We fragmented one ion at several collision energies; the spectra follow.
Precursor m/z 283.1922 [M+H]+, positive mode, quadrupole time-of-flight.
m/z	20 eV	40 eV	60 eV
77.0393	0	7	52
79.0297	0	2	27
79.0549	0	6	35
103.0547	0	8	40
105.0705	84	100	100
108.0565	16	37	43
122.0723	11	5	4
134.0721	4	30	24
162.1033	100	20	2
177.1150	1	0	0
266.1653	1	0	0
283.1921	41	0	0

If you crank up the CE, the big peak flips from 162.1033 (C9H12N3+) to 105.0705 (C8H9+).
1. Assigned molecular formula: C17H22N4
2. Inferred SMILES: Cc1ccccc1CNC1CCN(c2ncccn2)CC1
3. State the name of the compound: N-[(2-methylphenyl)methyl]-1-(pyrimidin-2-yl)piperidin-4-amine
